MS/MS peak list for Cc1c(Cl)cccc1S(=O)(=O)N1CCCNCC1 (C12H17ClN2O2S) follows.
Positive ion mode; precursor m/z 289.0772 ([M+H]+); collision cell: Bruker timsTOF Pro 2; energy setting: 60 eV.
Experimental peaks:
99.092 999
125.015 214
68.050 213
70.066 184
89.039 111
85.076 92
98.999 57
90.046 29
71.061 24
